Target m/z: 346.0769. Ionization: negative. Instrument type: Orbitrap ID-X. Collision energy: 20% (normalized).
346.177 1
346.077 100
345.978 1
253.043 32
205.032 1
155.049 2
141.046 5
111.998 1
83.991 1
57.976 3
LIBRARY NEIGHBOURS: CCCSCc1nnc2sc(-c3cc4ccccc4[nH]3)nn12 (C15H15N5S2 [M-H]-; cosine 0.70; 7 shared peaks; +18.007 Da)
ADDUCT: [M-H]-
FORMULA: C18H13N5OS
PRECURSOR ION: C18H12N5OS-
SMILES: c1ccc(OCc2nnc3sc(-c4cc5ccccc5[nH]4)nn23)cc1
